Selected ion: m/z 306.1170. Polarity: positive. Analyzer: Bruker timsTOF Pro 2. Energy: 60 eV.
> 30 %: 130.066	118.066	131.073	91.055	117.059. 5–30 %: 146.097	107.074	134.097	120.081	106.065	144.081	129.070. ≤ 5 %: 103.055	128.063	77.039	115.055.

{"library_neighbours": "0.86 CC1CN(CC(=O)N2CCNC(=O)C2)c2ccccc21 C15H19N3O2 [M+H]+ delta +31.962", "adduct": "[M+H]+", "formula": "C16H19NO3S", "diagnostic_ions": "91.055 = benzyl/tropylium", "smiles": "c1ccc(CS(=O)(=O)c2ccccc2)c(NCCCO)c1", "name": "3-({2-[(benzenesulfonyl)methyl]phenyl}amino)propan-1-ol"}
